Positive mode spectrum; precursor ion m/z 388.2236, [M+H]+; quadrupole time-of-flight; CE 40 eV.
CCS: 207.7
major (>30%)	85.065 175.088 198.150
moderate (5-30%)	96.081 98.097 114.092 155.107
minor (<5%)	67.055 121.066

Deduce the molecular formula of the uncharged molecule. C21H29N3O4. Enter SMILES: COc1cc(-c2noc(CN3CCC(OCC4CCCO4)CC3)n2)ccc1C.
